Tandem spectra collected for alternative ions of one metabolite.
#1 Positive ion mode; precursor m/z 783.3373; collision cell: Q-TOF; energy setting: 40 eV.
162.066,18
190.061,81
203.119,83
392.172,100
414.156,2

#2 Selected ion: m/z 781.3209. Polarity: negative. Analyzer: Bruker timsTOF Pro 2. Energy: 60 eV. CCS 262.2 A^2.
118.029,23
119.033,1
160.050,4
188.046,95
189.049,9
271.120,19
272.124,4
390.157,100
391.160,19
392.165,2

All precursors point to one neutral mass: 391.1650 from 783.3373 as [2M+H]+; 391.1641 from 781.3209 as [2M-H]-.
1. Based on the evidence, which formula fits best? C21H21N5O3
2. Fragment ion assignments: from the [2M-H]- precursor, 390.157 C21H20N5O3-; 271.120 C14H15N4O2-; 188.046 C9H6N3O2-; 160.050 C8H6N3O-; 118.029 C7H4NO-
3. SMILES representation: c1(C#N)cccc(OC2CCN(C(=O)Cc3c(C)[nH]c4ccnn4c3=O)CC2)c1
